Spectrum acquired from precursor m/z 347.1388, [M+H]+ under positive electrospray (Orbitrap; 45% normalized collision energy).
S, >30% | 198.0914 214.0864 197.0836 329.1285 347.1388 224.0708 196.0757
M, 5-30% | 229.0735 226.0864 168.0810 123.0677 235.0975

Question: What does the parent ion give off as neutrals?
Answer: H2O (water) to 329.1285
Question: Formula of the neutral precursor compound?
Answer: C21H18N2O3
Question: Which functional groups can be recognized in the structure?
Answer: amide, phenol, benzene ring, pyridine
Question: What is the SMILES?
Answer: c1c(-c2cncc(C(=O)Nc3c(C)cccc3O)c2)ccc2c1CCO2
